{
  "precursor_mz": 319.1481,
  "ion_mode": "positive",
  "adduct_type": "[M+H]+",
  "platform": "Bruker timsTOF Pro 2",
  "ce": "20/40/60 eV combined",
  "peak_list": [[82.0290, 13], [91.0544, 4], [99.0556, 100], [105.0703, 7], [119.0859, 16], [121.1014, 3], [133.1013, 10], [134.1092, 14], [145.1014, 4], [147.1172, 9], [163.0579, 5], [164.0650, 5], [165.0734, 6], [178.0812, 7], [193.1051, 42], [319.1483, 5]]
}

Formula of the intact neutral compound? C17H22N2O2S. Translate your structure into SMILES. Cc1cc(NC(=O)C(C)Sc2c(C)c(C)cc(C)c2C)on1.
